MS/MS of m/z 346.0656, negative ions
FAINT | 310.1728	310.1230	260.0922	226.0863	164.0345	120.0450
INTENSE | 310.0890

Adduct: [M+Cl]-
Candidate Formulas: C12H22ClNO4S (+1.3 ppm), C18H14FNO3 (+1.4 ppm), C15H15F2NO4 (-2.3 ppm); 23 CHNOPSFCl formulas within 5 ppm
Formula: C15H15F2NO4
Fragments: 310.0890 C15H14F2NO4-, 260.0922 C14H14NO4-
Rdbe: 8
Groups: carboxylic acid; amide; benzene ring
Smiles: C1COC2(CNC(=O)c3cccc(C(=O)O)c3)C(C1)C2(F)F
Instrument: Orbitrap ID-X
Collision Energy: 20% (normalized)
